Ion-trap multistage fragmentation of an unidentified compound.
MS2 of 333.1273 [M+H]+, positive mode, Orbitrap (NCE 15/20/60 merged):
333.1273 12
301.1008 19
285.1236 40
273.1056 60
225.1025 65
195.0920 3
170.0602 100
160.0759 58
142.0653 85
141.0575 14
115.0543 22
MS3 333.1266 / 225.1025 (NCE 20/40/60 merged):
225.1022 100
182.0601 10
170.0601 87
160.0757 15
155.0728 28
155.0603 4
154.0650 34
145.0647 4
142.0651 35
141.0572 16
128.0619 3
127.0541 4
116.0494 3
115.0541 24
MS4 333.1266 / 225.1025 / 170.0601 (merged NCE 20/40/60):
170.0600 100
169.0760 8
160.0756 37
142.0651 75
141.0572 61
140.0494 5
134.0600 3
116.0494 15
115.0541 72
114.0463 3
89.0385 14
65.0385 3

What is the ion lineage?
C17H21N2O3S+, minus C3H8O2S gives C14H13N2O+, minus C3H5N gives C11H8NO+
Q: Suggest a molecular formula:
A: C17H20N2O3S
Q: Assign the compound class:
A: Organic acids and derivatives > Carboxylic acids and derivatives > Amino acids, peptides, and analogues
Q: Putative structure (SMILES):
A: COC(=O)C(CCSC)NC(=O)c1cccc(-n2cccc2)c1
